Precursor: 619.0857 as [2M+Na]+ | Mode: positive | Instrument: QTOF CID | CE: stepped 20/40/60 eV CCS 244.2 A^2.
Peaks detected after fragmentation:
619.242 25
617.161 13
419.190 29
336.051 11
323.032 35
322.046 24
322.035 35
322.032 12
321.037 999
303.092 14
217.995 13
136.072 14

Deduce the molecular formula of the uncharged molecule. C14H12F2O3S
Elemental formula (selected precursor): C28H24F4NaO6S2+
